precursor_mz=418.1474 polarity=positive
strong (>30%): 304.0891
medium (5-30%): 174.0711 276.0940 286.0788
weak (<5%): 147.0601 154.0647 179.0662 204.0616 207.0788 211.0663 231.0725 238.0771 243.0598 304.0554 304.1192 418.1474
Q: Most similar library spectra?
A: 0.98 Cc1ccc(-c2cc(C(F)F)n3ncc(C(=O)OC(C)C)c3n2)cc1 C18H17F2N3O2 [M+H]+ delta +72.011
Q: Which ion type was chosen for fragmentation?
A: [M+H]+
Q: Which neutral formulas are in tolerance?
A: C23H17F2N5O (0.0 ppm), C15H28ClNO10 (-0.1 ppm), C20H18F3N5O2 (-2.7 ppm), C18H26ClFN3O3P (+4.0 ppm); 79 CHNOPSFCl formulas within 5 ppm
Q: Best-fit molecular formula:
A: C23H17F2N5O
Q: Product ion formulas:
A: 286.0788 C15H10F2N3O+
Q: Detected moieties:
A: benzene ring, imidazole, pyrazole, pyrimidine
Q: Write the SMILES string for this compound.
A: Cc1ccc(-c2cc(C(F)F)n3ncc(C(=O)n4c(C)nc5ccccc54)c3n2)cc1
Q: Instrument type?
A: Orbitrap ID-X
Q: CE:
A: merged NCE 15/20/60
